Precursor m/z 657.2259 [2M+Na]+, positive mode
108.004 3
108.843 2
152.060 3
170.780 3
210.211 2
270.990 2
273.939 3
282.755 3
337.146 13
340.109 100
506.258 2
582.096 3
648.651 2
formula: C16H16FN3O3
groups: carboxylic acid; amide; benzene ring; piperidine; pyrazole; aryl fluoride
smiles: O=C(O)c1cn[nH]c1C1CCCCN1C(=O)c1cccc(F)c1
instrument: Bruker timsTOF Pro 2
collision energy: 20 eV
ccs: 245.3
